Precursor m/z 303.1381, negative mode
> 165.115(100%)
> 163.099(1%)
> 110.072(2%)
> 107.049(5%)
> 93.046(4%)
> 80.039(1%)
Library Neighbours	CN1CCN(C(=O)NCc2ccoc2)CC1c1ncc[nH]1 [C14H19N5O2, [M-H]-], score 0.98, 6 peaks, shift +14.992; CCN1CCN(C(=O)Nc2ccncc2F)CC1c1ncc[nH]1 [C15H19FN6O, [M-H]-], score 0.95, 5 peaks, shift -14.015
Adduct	[M-H]-
Formula	C14H17FN6O
Rdbe	9
Smiles	C1CN(C)C(c2ncc[nH]2)CN1C(=O)Nc1ccncc1F
Name	N-(3-fluoropyridin-4-yl)-3-(1H-imidazol-2-yl)-4-methylpiperazine-1-carboxamide
Instrument	Bruker timsTOF Pro 2
Collision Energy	20/40/60 eV combined
Ccs	166.2
